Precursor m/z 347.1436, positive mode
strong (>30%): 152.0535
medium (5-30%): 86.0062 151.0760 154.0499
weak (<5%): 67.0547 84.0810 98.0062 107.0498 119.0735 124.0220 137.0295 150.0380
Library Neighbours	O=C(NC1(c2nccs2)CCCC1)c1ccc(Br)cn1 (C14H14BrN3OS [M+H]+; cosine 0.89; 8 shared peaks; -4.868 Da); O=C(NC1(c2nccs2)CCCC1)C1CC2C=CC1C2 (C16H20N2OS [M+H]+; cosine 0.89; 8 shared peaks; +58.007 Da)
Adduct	[M+H]+
Formula	C18H22N2O3S
Groups	amide, methoxy, benzene ring, thiazole
Smiles	COc1ccc(CC(=O)NC2(c3nccs3)CCCC2)cc1OC
Instrument	Bruker timsTOF Pro 2
Collision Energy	40 eV
Ccs	181.1
